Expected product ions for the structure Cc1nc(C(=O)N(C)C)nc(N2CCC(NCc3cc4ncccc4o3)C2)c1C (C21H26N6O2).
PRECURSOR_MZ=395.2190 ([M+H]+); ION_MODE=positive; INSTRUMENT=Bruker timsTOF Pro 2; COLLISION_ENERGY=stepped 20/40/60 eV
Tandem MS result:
minor: 133.0527	174.1031 [C10H12N3+]	219.1248 [C11H15N4O+]	247.1562 [C13H19N4O+]	262.1673 [C13H20N5O+]
intermediate: 104.0504 [C7H6N+]
dominant: 132.0453 [C8H6NO+]	395.2211 [C21H27N6O2+]
